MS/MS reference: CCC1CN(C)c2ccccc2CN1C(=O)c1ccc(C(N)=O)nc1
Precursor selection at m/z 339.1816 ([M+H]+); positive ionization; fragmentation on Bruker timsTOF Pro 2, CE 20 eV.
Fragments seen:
High: [339.182 220.109 174.128]
Mid: [322.155 294.160 189.139 120.081]
Low: [218.093 190.145 151.050 149.034]
Ion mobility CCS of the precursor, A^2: 181.7
